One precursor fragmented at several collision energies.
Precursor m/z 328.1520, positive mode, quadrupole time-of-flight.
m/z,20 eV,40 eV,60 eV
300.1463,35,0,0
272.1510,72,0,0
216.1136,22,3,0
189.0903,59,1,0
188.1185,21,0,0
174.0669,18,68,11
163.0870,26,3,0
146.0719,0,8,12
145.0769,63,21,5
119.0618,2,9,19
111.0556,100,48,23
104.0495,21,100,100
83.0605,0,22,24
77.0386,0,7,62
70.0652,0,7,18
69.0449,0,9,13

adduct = [M+H]+
fragments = 146.0719 C8H8N3+, 111.0556 C5H7N2O+, 83.0605 C4H7N2+, 77.0386 C6H5+, 70.0652 C4H8N+, 69.0449 C3H5N2+
formula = C15H17N7O2
smiles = Cc1noc(C(C)NC(=O)C(C)n2nnc(-c3ccccc3)n2)n1
